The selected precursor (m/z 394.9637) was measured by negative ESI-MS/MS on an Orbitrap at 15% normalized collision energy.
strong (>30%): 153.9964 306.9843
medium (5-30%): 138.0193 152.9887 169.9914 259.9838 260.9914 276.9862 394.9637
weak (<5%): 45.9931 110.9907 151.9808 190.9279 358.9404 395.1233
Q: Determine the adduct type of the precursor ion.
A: [M-H]-
Q: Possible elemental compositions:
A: C10H7ClF6N4S2 (+1.2 ppm), C14H8N2O8S2 (-3.1 ppm), C11H10Cl2F4N2O3S (-3.9 ppm); 101 CHNOPSFCl formulas within 5 ppm
Q: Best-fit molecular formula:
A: C14H8N2O8S2
Q: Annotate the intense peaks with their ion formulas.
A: 306.9843 C12H7N2O4S2-, 153.9964 C6H4NO2S-, 152.9887 C6H3NO2S-
Q: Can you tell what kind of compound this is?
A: Benzenoids > Benzene and substituted derivatives > Benzoic acids and derivatives
Q: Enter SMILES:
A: O=C(O)c1cc(SSc2ccc([N+](=O)[O-])c(C(=O)O)c2)ccc1[N+](=O)[O-]
